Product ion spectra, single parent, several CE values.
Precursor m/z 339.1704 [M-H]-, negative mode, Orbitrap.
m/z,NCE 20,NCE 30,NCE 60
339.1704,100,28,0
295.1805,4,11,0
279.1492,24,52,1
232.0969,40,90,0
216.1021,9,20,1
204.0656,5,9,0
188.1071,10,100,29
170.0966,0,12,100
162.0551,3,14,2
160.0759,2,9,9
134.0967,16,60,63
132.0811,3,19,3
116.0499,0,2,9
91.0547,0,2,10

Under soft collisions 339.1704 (C20H23N2O3-) leads; under hard collisions 170.0966 (C12H12N-) leads.
Fragments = 295.1805 C19H23N2O-, 279.1492 C18H19N2O-, 232.0969 C13H14NO3-, 216.1021 C13H14NO2-, 188.1071 C12H14NO-, 170.0966 C12H12N-, 162.0551 C9H8NO2-, 134.0967 C9H12N-
Formula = C20H24N2O3
Smiles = CCc1cccc(C)c1NC(=O)CC(NCc1ccccc1)C(=O)O
Name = 2-(benzylamino)-4-((2-ethyl-6-methylphenyl)amino)-4-oxobutanoic acid
